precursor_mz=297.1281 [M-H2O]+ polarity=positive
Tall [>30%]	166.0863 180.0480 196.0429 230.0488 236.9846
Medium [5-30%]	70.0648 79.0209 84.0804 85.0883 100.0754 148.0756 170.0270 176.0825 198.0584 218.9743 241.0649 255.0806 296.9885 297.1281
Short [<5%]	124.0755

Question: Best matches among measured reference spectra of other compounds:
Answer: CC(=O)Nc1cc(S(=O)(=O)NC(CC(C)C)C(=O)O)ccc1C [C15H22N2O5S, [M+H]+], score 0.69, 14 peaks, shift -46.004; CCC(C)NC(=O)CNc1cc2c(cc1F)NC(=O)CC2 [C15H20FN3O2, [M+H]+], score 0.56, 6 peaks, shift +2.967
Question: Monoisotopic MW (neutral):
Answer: 315.1401
Question: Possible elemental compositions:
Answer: C12H21F4N3S (-0.1 ppm), C8H20F2N7O2P (+2.5 ppm), C16H23ClFNO2 (-2.9 ppm), C10H26N3O4PS (+3.3 ppm), C9H22FN5O4S (+4.9 ppm); 18 CHNOPSFCl formulas within 5 ppm
Question: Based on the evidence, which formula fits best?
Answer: C16H23ClFNO2
Question: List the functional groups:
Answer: alcohol, secondary amine, benzene ring, aryl fluoride, aryl chloride
Question: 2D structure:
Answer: OCC(NCC(O)c1ccc(F)cc1Cl)C1CCCCC1
Question: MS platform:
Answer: Orbitrap ID-X
Question: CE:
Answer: 15% (normalized)
